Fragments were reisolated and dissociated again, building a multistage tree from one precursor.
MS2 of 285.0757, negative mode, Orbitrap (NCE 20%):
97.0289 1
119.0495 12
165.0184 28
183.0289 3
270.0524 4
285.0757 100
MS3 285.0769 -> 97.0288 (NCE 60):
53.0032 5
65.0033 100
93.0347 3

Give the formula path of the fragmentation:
C16H13O5- -(C11H8O3)-> C5H5O2-
adduct: [M-H]-
formula: C16H14O5
class: Phenylpropanoids and polyketides > Linear 1,3-diarylpropanoids
smiles: COc1cc(O)cc(O)c1C(=O)C=Cc1ccc(O)cc1
name: Helichrysetin
